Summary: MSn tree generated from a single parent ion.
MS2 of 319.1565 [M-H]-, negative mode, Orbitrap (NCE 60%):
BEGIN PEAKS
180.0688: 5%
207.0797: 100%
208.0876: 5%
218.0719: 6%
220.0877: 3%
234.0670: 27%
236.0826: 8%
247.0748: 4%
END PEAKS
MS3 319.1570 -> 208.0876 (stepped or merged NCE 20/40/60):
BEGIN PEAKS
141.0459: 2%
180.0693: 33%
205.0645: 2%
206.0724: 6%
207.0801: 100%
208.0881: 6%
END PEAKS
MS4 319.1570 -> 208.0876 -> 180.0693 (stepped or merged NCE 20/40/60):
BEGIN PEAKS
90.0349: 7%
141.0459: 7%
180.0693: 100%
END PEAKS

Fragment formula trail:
C19H19N4O- -(C6H9NO)-> C13H10N3- -(CH2N)-> C12H8N2-
Top-ranked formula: C19H20N4O. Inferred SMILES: c12ccccc1nc(-c1ccc(NC(=O)C3CCCN3C)cc1)[nH]2.
